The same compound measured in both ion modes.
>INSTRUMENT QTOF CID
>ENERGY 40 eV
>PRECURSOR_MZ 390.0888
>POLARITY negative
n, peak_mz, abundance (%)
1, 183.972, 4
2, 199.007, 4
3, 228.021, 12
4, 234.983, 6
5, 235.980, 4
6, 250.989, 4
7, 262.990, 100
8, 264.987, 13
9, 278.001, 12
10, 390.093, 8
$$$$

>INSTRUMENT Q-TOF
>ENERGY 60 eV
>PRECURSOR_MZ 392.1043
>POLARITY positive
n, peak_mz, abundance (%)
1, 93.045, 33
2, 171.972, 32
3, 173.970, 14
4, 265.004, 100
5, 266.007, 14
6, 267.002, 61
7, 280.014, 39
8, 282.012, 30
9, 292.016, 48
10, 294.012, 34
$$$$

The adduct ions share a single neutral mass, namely 391.0961 from 390.0888 as [M-H]-; 391.0970 from 392.1043 as [M+H]+.
Proposed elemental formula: C18H19Cl2N5O
Which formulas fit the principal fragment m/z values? from the [M+H]+ precursor, 292.016 C12H8Cl2N5+; 265.004 C11H7Cl2N4+
Proposed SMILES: CC1CC(CNc2ccc3nnc(-c4cc(Cl)cc(Cl)c4)n3n2)CCO1
